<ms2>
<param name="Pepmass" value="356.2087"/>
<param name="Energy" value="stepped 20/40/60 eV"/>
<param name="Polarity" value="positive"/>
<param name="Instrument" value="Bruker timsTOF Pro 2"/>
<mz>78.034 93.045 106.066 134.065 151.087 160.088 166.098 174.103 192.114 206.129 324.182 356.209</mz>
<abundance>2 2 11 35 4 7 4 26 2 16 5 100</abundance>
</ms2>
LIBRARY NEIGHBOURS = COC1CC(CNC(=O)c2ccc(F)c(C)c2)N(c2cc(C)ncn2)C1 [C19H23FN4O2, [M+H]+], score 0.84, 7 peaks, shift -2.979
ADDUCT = [M+H]+
NEUTRAL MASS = 355.2008
CANDIDATE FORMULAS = C16H26FN5O3 (-1.5 ppm), C19H25N5O2 (+1.7 ppm), C17H30N3O3P (-3.0 ppm), C14H26ClN9 (+4.1 ppm), C17H24F3N5 (+8.6 ppm); 34 CHNOPSFCl formulas within 10 ppm
FORMULA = C19H25N5O2
PRECURSOR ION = C19H26N5O2+
NEUTRAL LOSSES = CH4O (methanol) to 324.182
RDBE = 10
SMILES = CCc1cnccc1C(=O)NCC1CC(OC)CN1c1cc(C)ncn1
NAME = 3-ethyl-N-{[(2S,4S)-4-methoxy-1-(6-methylpyrimidin-4-yl)pyrrolidin-2-yl]methyl}pyridine-4-carboxamide
